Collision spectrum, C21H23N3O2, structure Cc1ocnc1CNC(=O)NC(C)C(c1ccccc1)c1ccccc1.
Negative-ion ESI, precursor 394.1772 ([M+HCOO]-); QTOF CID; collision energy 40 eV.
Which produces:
(118.0286,57)
(165.0719,59) [C13H9-]
(167.0864,1000) [C13H11-]
(190.0336,37)
